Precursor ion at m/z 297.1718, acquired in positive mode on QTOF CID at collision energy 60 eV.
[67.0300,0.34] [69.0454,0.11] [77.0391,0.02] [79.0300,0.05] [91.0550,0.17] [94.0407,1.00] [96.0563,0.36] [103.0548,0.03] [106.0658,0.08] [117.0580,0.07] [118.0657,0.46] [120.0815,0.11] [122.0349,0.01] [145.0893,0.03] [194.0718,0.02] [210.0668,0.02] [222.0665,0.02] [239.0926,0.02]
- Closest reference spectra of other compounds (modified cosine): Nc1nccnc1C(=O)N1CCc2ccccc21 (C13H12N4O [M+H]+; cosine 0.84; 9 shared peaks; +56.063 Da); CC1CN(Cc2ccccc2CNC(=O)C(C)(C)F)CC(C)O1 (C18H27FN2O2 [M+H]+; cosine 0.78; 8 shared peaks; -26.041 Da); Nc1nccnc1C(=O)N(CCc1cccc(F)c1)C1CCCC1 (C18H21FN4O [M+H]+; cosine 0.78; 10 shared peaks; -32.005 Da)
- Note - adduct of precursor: [M+H]+
- What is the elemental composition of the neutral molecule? C17H20N4O
- Diagnostic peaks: 91.0550 = benzyl/tropylium
- SMILES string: CC(C)(C)C1CN(C(=O)c2nccnc2N)c2ccccc21
